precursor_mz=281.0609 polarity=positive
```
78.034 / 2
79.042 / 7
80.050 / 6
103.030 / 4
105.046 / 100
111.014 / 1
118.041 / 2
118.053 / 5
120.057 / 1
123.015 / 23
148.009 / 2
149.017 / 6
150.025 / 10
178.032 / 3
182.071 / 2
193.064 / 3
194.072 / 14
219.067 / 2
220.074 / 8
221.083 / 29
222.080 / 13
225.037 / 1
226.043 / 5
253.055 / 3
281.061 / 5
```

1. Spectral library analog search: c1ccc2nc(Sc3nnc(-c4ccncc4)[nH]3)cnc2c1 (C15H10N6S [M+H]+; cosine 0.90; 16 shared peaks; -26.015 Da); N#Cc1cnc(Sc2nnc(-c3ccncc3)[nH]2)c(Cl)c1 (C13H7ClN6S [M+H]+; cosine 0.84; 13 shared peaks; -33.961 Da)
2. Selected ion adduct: [M+H]+
3. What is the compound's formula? C13H8N6S
4. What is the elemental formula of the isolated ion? C13H9N6S+
5. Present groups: nitrile; pyridine
6. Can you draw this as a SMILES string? N#Cc1ccc(Sc2nnc(-c3ccncc3)[nH]2)nc1
7. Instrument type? Bruker timsTOF Pro 2
8. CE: 40 eV
9. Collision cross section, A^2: 169.1
